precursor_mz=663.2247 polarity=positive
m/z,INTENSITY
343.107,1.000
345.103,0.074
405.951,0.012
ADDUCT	[2M+Na]+
NEUTRAL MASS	320.1170
FORMULA	C14H19F3N2OS
RDBE	5
INSTRUMENT	Bruker timsTOF Pro 2
COLLISION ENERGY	stepped 20/40/60 eV
CCS	242.6
